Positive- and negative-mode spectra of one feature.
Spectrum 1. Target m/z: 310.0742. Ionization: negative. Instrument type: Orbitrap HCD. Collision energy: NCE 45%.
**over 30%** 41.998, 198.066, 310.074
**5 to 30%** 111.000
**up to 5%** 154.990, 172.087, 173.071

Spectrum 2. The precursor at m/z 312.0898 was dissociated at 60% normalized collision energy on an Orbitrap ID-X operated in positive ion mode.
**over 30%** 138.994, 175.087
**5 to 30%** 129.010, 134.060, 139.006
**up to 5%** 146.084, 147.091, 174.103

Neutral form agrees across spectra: 311.0815 from 310.0742 as [M-H]-, 311.0825 from 312.0898 as [M+H]+.
1. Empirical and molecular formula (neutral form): C17H14ClN3O
2. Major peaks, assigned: from the [M-H]- precursor, 198.066 C11H8N3O-; 172.087 C10H10N3-; 111.000 C6H4Cl-; 41.998 CNO-
3. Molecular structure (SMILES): Cc1nc2ccc(NC(=O)c3ccc(Cl)cc3)cc2nc1C
